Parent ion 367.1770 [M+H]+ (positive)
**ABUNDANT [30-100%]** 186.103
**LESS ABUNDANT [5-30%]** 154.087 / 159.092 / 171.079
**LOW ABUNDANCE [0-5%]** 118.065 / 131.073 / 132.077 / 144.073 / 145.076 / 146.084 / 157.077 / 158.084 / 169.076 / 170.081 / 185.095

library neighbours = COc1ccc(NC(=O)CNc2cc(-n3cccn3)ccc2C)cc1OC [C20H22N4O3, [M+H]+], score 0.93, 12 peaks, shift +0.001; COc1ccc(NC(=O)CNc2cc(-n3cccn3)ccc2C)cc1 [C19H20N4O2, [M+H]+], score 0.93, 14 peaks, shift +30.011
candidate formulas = C15H25F3N4OS (-1.1 ppm), C19H30Cl2F2 (+1.3 ppm), C20H22N4O3 (+1.5 ppm), C11H25F3N4O6 (-7.9 ppm), C16H18N10O (+8.8 ppm); 66 CHNOPSFCl formulas within 10 ppm
formula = C20H22N4O3
groups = amide; methoxy; aniline nitrogen; benzene ring; pyrazole
smiles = C(Nc1cc(-n2cccn2)ccc1C)C(=O)Nc1cc(OC)cc(OC)c1
instrument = Bruker timsTOF Pro 2
collision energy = 40 eV
ccs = 182.2
